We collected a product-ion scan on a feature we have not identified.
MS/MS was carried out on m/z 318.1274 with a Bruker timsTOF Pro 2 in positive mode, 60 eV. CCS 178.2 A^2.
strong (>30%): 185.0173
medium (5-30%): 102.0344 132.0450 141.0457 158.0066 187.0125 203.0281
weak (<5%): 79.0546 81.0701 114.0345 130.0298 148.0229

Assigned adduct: [M+H]+. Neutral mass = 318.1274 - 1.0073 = 317.1201 Da.
Of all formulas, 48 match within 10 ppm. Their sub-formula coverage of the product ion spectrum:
C16H19N3O2S +1.0 ppm, 92%
C14H21FNO4P +2.8 ppm, 80%
C9H16FN9OS +5.9 ppm, 83%
Final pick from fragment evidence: C16H19N3O2S, at +1.0 ppm, RDBE 9.
My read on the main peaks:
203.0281 C10H7N2OS+, loss of C6H13NO
185.0173 C10H5N2S+, loss of C6H15NO2
158.0066 C9H4NS+, loss of C7H16N2O2
81.0701 C6H9+, loss of C10H11N3O2S
79.0546 C6H7+, loss of C10H13N3O2S
Q: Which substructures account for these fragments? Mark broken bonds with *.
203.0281 *C(=O)Nc1csnc1-c1ccccc1
158.0066 *c1csnc1-c1ccccc1
79.0546 *c1ccccc1
The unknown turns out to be 4-(hydroxymethyl)-N-(3-phenyl-1,2-thiazol-4-yl)piperidine-1-carboxamide; its formula is C16H19N3O2S and its SMILES is O=C(Nc1csnc1-c1ccccc1)N1CCC(CO)CC1.
